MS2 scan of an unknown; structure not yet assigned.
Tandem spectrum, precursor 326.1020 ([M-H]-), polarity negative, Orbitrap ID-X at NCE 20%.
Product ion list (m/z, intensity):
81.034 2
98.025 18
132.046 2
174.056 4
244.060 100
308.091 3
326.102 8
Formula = C16H16F3NO3
Groups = amide, alcohol, benzene ring, furan, trifluoromethyl
Smiles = CC(O)(CNC(=O)c1ccccc1C(F)(F)F)Cc1ccco1
